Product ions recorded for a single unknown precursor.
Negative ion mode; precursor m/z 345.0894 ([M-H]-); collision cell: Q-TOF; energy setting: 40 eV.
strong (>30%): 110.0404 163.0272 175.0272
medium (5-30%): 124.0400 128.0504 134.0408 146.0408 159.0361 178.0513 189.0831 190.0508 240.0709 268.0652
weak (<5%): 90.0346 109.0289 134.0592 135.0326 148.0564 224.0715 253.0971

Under [M-H]-, neutral M equals 345.0894 + 1.0073 = 346.0967 Da.
Against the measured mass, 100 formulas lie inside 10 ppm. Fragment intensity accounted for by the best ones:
C17H15FN2O5 +0.5 ppm, 100%
C10H15FN8O3S -1.5 ppm, 100%
C13H14N8O2S +1.8 ppm, 100%
C11H19N6O3PS -2.9 ppm, 100%
C12H16ClFN6O3 +3.0 ppm, 100%
Coverage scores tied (C17H15FN2O5, C13H14N8O2S); formula set to C17H15FN2O5 (+0.5 ppm, RDBE 11).
Diagnostic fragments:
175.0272 C9H5NO3-, loss of C8H9FNO2
163.0272 C8H5NO3-, loss of C9H9FNO2
146.0408 C9H5FN-, loss of C8H9NO5
124.0400 C6H6NO2-, loss of C11H8FNO3
110.0404 C6H5FN-, loss of C11H9NO5
Each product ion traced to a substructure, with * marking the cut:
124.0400 *c1ccc(C(=O)N(*)C)o1
110.0404 *N(*)c1ccccc1F
Verdict: CN(C(=O)c1ccc(C(=O)O)o1)C1CCN(c2ccccc2F)C1=O (formula C17H15FN2O5).
